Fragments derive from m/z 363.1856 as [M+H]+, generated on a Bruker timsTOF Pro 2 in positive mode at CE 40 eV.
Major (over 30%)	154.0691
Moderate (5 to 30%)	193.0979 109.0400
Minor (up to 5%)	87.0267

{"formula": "C18H26N4O2S", "smiles": "Cc1sc(C(C)(C)NC(=O)c2cnn(C3CCOCC3)c2C)nc1C"}
